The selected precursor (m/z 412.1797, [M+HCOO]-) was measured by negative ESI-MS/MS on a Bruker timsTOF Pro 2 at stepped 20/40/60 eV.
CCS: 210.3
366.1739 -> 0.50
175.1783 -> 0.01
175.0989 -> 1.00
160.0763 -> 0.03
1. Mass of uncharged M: 367.1808
2. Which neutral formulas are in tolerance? C20H22FN5O (+1.8 ppm), C19H27ClFN3O (-3.2 ppm), C16H31Cl2N3O2 (+5.9 ppm), C15H25N7O2S (+6.7 ppm); 48 CHNOPSFCl formulas within 10 ppm
3. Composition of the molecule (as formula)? C20H22FN5O
4. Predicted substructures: urea, benzene ring, pyridine, aryl fluoride
5. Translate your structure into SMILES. c1cc(NC(=O)NC2CC(c3cccc(F)c3)C2)cn2c(C(C)C)nnc12
